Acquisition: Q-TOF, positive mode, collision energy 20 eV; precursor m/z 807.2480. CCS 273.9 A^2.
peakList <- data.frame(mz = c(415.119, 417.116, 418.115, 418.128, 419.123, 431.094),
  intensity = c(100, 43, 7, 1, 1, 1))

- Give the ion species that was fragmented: [2M+Na]+
- Exact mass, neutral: 392.1292
- Best-fit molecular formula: C23H21ClN2O2
